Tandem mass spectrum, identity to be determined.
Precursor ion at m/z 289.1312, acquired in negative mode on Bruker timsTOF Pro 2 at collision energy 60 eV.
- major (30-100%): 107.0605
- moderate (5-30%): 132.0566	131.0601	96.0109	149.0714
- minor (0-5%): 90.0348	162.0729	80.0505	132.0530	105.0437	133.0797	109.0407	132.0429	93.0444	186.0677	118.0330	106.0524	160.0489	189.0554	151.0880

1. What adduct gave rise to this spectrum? [M-H]-
2. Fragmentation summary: 149.0714 C8H9N2O-, 132.0566 C7H6N3-, 131.0601 C8H7N2-, 107.0605 C6H7N2-, 90.0348 C6H4N-
3. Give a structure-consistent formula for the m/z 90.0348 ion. C6H4N-
4. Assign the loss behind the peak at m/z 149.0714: C6H8N2O2
5. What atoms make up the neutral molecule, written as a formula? C14H18N4O3
6. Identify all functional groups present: amide; pyrazole
7. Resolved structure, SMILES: Cc1cc(CNC(=O)c2n[nH]c3c2CC(C)OC3C)on1
